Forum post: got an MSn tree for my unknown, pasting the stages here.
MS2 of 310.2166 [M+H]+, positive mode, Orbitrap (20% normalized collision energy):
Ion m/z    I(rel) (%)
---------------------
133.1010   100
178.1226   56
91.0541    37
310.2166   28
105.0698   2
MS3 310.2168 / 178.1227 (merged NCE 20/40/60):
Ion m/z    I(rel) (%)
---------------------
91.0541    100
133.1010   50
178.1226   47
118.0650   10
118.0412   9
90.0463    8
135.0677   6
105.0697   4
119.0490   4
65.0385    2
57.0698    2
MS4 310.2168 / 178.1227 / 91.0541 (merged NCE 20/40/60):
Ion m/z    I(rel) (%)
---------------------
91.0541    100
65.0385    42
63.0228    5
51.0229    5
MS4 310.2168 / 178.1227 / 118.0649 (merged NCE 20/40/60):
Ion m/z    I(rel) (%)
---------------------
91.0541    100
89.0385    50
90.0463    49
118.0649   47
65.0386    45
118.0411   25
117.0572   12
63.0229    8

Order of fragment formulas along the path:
C21H28NO+, minus C10H12 gives C11H16NO+, minus C4H9NO gives C7H7+
C21H28NO+, minus C10H12 gives C11H16NO+, minus C3H8O gives C8H8N+
Question: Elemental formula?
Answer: C21H27NO
Question: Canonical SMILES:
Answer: CC(C)C(NC(=O)C(c1ccccc1)C(C)C)c1ccccc1
